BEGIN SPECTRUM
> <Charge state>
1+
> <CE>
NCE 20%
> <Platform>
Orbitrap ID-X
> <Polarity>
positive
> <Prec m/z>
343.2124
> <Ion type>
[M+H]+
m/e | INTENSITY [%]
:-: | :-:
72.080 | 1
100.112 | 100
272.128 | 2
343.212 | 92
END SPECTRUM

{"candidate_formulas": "C15H31FO7 (-0.8 ppm), C19H26N4O2 (-1.3 ppm), C14H26F4N4O (+2.5 ppm); 18 CHNOPSFCl formulas within 5 ppm", "formula": "C19H26N4O2", "smiles": "CCOC(=O)c1c(C)nc2n(CCN(CC)CC)c3ccccc3n12"}
